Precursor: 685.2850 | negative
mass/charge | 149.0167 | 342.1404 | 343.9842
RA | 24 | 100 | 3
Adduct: [2M-H]-
Neutral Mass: 343.1467
Formula: C17H21N5OS
Smiles: c1ccc2sc(NC(=O)NC(Cn3ccnc3)C(C)(C)C)nc2c1
Instrument: Bruker timsTOF Pro 2
Collision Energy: stepped 20/40/60 eV
Ccs: 261.9
